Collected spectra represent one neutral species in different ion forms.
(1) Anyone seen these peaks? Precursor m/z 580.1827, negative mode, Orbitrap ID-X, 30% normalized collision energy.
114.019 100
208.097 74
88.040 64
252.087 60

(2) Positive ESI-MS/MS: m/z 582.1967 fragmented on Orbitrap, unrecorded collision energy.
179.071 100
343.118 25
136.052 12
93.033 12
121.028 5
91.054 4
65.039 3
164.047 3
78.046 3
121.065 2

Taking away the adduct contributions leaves 581.1900 from 580.1827 as [M-H]-; 581.1894 from 582.1967 as [M+H]+.
Q: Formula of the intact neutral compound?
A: C30H31NO11
Q: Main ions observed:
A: from the [M-H]- precursor, 252.087 C12H14NO5-; 208.097 C11H14NO3-; 114.019 C4H4NO3-; 88.040 C3H6NO2-
Q: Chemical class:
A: Phenylpropanoids and polyketides > Depsides and depsidones
Q: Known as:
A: Amidepsine E
Q: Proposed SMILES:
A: COc1cc(C)c(C(=O)Oc2cc(C)c(C(=O)Oc3cc(C)c(C(=O)NC(C)C(=O)O)c(O)c3)c(OC)c2)c(OC)c1
